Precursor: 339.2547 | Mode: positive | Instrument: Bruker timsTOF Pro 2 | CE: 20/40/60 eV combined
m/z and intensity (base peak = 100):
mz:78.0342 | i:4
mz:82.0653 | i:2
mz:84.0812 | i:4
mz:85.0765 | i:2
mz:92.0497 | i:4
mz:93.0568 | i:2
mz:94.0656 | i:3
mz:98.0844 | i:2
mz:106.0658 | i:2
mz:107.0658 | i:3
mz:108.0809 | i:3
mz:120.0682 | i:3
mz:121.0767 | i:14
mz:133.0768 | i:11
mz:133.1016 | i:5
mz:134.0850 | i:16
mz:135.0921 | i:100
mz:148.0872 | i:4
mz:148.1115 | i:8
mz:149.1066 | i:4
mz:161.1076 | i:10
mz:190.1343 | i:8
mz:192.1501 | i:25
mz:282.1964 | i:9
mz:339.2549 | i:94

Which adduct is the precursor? [M+H]+
What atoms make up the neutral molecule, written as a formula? C21H30N4
Elucidated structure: Cc1ccc(C(C)NCc2ccc(N3CCN(C)CC3)nc2)c(C)c1
Compound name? [1-(2,4-dimethylphenyl)ethyl]({[6-(4-methylpiperazin-1-yl)pyridin-3-yl]methyl})amine
